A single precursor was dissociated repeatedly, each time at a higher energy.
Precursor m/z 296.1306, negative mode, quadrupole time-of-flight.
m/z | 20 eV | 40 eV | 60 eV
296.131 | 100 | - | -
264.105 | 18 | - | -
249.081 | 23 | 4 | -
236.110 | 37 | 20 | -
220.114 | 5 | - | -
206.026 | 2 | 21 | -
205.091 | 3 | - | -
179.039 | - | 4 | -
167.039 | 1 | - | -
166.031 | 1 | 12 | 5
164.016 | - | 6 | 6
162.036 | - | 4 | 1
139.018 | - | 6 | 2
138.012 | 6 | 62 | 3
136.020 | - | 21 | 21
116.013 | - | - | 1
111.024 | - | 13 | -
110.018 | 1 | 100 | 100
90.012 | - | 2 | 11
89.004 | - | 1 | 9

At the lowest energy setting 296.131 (C15H19FNO4-) is the base peak; at the highest, 110.018 (C6H3FO-) is.
Selected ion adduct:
[M-H]-
Neutral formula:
C15H20FNO4
Compound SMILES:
COC(=O)C(CC(C)C)N(C)C(=O)c1ccc(O)c(F)c1
Which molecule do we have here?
methyl 2-[1-(3-fluoro-4-hydroxyphenyl)-N-methylformamido]-4-methylpentanoate
